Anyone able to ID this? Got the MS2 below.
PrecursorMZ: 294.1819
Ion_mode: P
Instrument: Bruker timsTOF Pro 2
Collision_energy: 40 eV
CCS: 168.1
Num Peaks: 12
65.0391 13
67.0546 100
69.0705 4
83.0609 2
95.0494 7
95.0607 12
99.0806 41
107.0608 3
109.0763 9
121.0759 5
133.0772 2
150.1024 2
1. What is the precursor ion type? [M+H]+
2. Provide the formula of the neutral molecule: C15H23N3O3
3. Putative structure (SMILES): COCC1(C(=O)N2CCOC(c3cnn(C)c3)C2)CCC1
